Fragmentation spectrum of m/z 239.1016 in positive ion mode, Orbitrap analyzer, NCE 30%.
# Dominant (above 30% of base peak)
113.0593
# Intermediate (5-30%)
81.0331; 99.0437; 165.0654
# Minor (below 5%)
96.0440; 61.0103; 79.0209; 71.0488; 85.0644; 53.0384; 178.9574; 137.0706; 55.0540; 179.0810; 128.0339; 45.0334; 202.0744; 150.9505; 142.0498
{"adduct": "[M+H-H2O]+", "neutral_mass": "256.1059", "precursor_ion": "C11H15N2O4+", "fragments": "165.0654 C8H9N2O2+, 113.0593 C6H9O2+, 99.0437 C5H7O2+, 96.0440 C5H6NO+, 85.0644 C5H9O+, 81.0331 C5H5O+, 71.0488 C4H7O+, 53.0384 C4H5+", "formula": "C11H16N2O5", "groups": "carboxylic acid, amide, methoxy", "smiles": "COCC(C)(CC(=O)O)NC(=O)c1cc(C)on1"}
